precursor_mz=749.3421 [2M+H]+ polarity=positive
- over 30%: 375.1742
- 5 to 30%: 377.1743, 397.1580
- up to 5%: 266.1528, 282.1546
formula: C20H26N2O3S
instrument: Bruker timsTOF Pro 2
collision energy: 40 eV
ccs: 265.0
